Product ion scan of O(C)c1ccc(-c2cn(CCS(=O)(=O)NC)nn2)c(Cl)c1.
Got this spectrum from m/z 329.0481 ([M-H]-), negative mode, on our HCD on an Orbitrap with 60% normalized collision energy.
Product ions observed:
42.009(3); 63.962(98) "O2S-"; 64.970(100) "HO2S-"; 93.996(61) "CH4NO2S-"; 137.987(3); 165.993(4); 193.004(11) "C8H4ClN3O-"
